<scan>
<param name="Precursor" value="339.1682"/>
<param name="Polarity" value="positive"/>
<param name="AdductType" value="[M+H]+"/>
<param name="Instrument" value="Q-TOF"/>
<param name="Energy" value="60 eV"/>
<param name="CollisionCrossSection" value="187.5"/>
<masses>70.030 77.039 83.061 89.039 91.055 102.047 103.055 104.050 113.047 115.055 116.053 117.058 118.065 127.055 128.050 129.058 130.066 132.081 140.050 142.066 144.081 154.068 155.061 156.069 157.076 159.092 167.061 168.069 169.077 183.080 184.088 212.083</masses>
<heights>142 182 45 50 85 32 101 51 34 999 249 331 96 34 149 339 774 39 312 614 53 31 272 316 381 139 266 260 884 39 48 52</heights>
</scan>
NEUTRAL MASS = 338.1604
PRECURSOR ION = C16H19N8O+
FRAGMENTS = 169.077 C11H9N2+; 157.076 C10H9N2+; 156.069 C10H8N2+; 142.066 C10H8N+; 140.050 C10H6N+
DIAGNOSTIC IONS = 77.039 = phenyl
FORMULA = C16H18N8O
RDBE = 12
GROUPS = urea, benzene ring, pyrazole
SMILES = CC(NC(=O)N1Cc2cnn(-c3ccccc3)c2C1)c1nnnn1C
NAME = N-[1-(1-methyl-1H-1,2,3,4-tetrazol-5-yl)ethyl]-1-phenyl-1H,4H,5H,6H-pyrrolo[3,4-c]pyrazole-5-carboxamide
